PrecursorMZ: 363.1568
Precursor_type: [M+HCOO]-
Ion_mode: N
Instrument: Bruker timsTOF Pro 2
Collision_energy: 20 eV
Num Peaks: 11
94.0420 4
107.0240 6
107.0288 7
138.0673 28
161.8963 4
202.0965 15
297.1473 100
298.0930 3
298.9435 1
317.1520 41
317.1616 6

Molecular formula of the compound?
C15H19FN6O
double_bond_equivalents:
9
Structure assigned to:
N-{[(2S,4S)-4-fluoro-1-(pyrimidin-4-yl)pyrrolidin-2-yl]methyl}-N-methyl-2-(1H-pyrazol-5-yl)acetamide
Give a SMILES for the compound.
CN(CC1CC(F)CN1c1ccncn1)C(=O)Cc1ccn[nH]1
